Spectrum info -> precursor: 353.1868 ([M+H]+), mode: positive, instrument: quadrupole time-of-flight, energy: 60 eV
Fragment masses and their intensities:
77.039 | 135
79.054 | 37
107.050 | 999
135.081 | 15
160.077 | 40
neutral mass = 352.1787
precursor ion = C21H25N2O3+
fragments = 160.077 C10H10NO+, 107.050 C7H7O+, 79.054 C6H7+, 77.039 C6H5+
diagnostic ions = 107.050 = hydroxybenzyl; 77.039 = phenyl
formula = C21H24N2O3
rdbe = 11
groups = amide, lactam, benzene ring
smiles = CCOc1ccc(CN(C)C(=O)c2cccc(N3CCCC3=O)c2)cc1
